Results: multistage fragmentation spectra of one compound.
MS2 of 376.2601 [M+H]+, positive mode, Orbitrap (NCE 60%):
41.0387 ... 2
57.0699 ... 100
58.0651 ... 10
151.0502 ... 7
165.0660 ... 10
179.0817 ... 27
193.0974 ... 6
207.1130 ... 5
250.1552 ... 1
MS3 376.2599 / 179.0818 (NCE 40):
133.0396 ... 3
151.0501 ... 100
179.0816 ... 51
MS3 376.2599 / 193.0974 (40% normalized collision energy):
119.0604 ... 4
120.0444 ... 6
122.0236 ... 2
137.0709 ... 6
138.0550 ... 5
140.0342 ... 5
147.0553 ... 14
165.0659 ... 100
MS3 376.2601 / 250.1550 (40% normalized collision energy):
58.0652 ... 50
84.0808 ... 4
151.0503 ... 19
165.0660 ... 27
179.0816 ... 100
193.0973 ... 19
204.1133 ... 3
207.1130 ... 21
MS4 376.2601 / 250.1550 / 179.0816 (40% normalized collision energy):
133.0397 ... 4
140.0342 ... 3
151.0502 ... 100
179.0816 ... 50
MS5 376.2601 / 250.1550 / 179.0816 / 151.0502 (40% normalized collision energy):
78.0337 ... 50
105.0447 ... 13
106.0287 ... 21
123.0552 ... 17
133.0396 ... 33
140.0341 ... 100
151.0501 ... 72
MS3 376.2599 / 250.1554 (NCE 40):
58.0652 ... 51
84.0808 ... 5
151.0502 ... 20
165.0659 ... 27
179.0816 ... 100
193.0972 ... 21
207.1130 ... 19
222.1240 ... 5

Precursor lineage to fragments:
C21H34N3O3+, minus C12H23NO gives C9H11N2O2+
C21H34N3O3+, minus C11H21NO gives C10H13N2O2+
C21H34N3O3+, minus C8H14O gives C13H20N3O2+, minus C4H9N gives C9H11N2O2+, minus C2H4 gives C7H7N2O2+
Elemental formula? C21H33N3O3. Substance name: ethyl 6-[4-(3-ethyl-2-methylpentanoyl)-1,4-diazepan-1-yl]pyridine-3-carboxylate. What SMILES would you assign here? O=C(OCC)c1ccc(N2CCCN(C(=O)C(C)C(CC)CC)CC2)nc1.
